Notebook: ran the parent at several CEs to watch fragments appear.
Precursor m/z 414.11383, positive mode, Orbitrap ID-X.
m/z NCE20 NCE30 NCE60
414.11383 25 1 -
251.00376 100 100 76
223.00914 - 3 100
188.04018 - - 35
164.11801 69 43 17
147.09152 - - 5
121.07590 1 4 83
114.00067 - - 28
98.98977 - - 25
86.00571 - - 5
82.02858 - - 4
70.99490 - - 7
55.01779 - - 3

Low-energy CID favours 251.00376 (C11H8ClN2OS+), whereas high-energy CID favours 223.00914 (C10H8ClN2S+).
{"adduct": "[M+H]+", "formula": "C20H20ClN5OS", "smiles": "O=C(Cc1csc(Nc2cccc(Cl)c2)n1)N1CCN(c2ccccn2)CC1"}
